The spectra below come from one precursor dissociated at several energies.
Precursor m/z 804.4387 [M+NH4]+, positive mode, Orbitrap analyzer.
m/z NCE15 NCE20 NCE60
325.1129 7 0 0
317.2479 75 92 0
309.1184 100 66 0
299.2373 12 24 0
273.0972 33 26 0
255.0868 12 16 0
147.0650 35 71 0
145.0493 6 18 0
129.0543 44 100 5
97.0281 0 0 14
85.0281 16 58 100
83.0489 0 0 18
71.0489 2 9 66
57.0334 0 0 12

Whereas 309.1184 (C12H21O9+) is the most intense fragment under gentle conditions, 85.0281 (C4H5O2+) prevails under harsh ones.
{"fragments": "317.2479 C21H33O2+, 309.1184 C12H21O9+, 299.2373 C21H31O+, 273.0972 C12H17O7+, 255.0868 C12H15O6+, 147.0650 C6H11O4+, 145.0493 C6H9O4+, 129.0543 C6H9O3+", "formula": "C39H62O16", "smiles": "CC(=O)C1=CCC2C3CCC4CC(OC5OC(CO)C(OC6OC(C)C(O)C(O)C6O)C(O)C5OC5OC(CO)C(O)C(O)C5O)CCC4(C)C3CCC12C"}
